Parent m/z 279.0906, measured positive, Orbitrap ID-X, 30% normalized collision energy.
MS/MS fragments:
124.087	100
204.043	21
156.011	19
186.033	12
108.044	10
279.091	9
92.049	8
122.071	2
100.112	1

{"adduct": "[M+H]+", "candidate_formulas": "C11H16ClFN2O3 (-0.1 ppm), C12H14N4O2S (-1.5 ppm), C14H15ClN2O2 (+4.0 ppm), C8H17ClF2N2O4 (-4.2 ppm), C7H17F3N4S2 (-4.9 ppm); 20 CHNOPSFCl formulas within 5 ppm", "formula": "C12H14N4O2S", "fragments": "186.033 C6H8N3O2S+, 156.011 C6H6NO2S+, 124.087 C6H10N3+, 92.049 C6H6N+", "class": "Benzene and substituted derivatives / Benzenesulfonamides", "name": "Sulfisomidine", "smiles": "Cc1cc(NS(=O)(=O)c2ccc(N)cc2)nc(C)n1"}
